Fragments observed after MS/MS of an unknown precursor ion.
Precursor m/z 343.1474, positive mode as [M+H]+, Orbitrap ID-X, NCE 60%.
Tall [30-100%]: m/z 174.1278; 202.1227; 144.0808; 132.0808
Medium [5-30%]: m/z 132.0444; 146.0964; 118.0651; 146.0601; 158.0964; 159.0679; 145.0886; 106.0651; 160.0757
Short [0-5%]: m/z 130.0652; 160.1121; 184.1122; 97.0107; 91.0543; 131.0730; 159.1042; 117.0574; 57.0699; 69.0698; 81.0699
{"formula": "C19H22N2O2S", "rdbe": "10", "groups": "amide, lactam, benzene ring, thiophene", "smiles": "CCC(C(=O)NCc1cccs1)N1C(=O)CCCc2ccccc21", "name": "2-(2-OXO-2,3,4,5-TETRAHYDRO-1H-1-BENZAZEPIN-1-YL)-N-[(THIOPHEN-2-YL)METHYL]BUTANAMIDE"}
